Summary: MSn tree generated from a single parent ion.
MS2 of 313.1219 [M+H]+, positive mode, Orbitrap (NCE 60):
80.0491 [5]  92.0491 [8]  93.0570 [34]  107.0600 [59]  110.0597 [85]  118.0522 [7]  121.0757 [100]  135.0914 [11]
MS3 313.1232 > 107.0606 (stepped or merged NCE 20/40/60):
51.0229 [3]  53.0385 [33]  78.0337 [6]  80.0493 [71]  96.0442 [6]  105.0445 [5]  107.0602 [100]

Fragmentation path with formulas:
C15H17N6S+ -(C9H10N4S)-> C6H7N2+
FORMULA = C15H16N6S
NAME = 2-(1-phenyltetrazol-5-yl)sulfanyl-N-(pyridin-2-ylmethyl)ethanamine
SMILES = c1ccc(-n2nnnc2SCCNCc2ccccn2)cc1
